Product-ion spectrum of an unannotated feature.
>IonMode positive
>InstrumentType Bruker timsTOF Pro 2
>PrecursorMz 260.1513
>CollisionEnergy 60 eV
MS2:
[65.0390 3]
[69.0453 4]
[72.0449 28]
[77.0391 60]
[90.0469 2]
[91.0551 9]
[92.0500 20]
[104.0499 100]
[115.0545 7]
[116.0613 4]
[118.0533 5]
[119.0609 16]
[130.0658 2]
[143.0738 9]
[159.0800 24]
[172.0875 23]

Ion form [M+H]+; neutral M computed as 260.1513 - 1.0073 = 259.1440.
We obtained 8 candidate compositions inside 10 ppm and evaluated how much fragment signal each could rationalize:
C10H18FN5O2 -1.7 ppm, 44%
C13H17N5O +2.8 ppm, 99%
C11H22N3O2P -3.6 ppm, 44%
Fragments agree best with C13H17N5O, which has 8 rings plus double bonds and a +2.8 ppm error.
Proposed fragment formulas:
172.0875 C10H10N3+, loss of C3H8N2O
77.0391 C6H5+, loss of C7H13N5O; phenyl
72.0449 C3H6NO+, loss of C10H12N4
69.0453 C3H5N2+, loss of C10H13N3O
Structure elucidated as CN(C)C(=O)NCCc1nc(-c2ccccc2)n[nH]1; its formula is C13H17N5O.
